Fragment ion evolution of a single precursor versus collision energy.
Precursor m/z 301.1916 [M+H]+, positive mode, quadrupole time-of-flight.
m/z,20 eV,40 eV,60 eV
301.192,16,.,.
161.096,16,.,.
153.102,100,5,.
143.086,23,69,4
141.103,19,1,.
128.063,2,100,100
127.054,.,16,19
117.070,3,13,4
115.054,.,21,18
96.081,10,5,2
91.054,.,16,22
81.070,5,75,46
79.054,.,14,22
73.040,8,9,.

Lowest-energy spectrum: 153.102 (C8H13N2O+) on top. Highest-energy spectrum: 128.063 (C10H8+) on top.
Which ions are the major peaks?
161.096 C11H13O+; 153.102 C8H13N2O+; 143.086 C11H11+; 141.103 C7H13N2O+; 128.063 C10H8+; 127.054 C10H7+; 117.070 C9H9+; 115.054 C9H7+
Formula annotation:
C18H24N2O2
Candidate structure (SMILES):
O=C(NCC1CCOC1c1ccccc1)NC1C=CCCC1
